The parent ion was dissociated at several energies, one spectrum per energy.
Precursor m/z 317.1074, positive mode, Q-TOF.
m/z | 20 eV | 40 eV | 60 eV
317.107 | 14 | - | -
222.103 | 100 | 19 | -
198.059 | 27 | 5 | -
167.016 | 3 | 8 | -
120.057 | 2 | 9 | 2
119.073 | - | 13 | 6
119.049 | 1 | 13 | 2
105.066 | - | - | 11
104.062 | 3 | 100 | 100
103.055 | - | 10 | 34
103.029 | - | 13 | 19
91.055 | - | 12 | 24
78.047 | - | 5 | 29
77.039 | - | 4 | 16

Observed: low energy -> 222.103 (C14H12N3+) base peak; high energy -> 104.062 (C8H8+) base peak.
adduct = [M+H]+
fragments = 222.103 C14H12N3+, 198.059 C9H12NO2S+, 119.073 C8H9N+, 104.062 C8H8+, 103.055 C8H7+, 103.029 C6H3N2+, 91.055 C7H7+, 78.047 C6H6+
formula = C15H16N4O2S
smiles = CNS(=O)(=O)Cc1ccc(CNc2ccc(C#N)cn2)cc1
